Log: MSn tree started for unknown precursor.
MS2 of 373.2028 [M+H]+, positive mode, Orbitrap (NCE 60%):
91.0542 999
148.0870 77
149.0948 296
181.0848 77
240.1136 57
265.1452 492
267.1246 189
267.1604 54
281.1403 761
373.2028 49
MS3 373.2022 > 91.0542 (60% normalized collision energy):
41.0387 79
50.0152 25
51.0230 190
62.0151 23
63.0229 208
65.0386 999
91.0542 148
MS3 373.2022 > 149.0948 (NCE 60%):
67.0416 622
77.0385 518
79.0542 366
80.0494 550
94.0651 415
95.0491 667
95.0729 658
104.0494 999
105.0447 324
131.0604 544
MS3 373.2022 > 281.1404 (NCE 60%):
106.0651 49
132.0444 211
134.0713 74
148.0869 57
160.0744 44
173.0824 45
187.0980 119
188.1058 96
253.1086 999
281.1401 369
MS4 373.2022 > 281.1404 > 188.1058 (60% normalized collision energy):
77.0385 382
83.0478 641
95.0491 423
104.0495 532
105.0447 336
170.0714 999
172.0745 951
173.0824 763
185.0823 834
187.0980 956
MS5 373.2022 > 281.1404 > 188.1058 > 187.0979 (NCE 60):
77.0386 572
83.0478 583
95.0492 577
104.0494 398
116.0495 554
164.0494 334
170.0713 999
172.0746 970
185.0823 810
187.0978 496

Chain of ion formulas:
C23H25N4O+ -(C16H18N4O)-> C7H7+
C23H25N4O+ -(C15H14NO)-> C8H11N3+
C23H25N4O+ -(C7H8)-> C16H17N4O+ -(C6H5O)-> C10H12N4+ -(H)-> C10H11N4+
FORMULA	C23H24N4O
SMILES	c1ccc(CNc2nc(N3CCOc4ccccc43)nc3c2CCCC3)cc1
